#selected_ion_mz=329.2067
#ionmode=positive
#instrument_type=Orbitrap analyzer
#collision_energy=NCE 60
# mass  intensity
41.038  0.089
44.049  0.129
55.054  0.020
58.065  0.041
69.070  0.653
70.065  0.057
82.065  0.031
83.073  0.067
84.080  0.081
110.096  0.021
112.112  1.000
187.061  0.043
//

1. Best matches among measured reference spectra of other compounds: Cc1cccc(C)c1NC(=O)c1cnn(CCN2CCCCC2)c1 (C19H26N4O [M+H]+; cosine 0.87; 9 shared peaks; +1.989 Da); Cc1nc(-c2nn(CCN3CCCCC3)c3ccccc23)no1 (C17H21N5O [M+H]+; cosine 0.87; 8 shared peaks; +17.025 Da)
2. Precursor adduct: [M+H]+
3. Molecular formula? C17H24N6O
4. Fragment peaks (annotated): 187.061 C9H7N4O+; 112.112 C7H14N+; 84.080 C5H10N+; 83.073 C5H9N+; 70.065 C4H8N+; 69.070 C5H9+; 44.049 C2H6N+; 41.038 C3H5+
5. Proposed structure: CC1CN(C)CCC1N(C)C(=O)Nc1cnn(-c2ccccc2)n1
6. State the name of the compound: 1-(1,3-dimethylpiperidin-4-yl)-1-methyl-3-(2-phenyl-2H-1,2,3-triazol-4-yl)urea
